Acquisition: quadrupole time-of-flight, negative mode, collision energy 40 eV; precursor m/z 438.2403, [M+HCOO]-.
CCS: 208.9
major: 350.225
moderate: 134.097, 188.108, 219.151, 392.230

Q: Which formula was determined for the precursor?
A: C25H32N3O4-
Q: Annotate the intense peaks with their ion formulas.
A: 350.225 C22H28N3O-; 219.151 C13H19N2O-; 134.097 C9H12N-
Q: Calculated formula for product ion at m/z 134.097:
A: C9H12N-
Q: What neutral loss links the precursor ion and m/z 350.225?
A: C3H4O3
Q: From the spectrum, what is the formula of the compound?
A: C24H31N3O2
Q: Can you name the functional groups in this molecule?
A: amide, aniline nitrogen, benzene ring
Q: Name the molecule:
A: 3-(1-acetyl-2,3-dihydro-1H-indol-3-yl)-N-{2-[ethyl(3-methylphenyl)amino]ethyl}propanamide
Q: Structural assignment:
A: c1ccc2c(c1)C(CCC(=O)NCCN(CC)c1cccc(C)c1)CN2C(C)=O
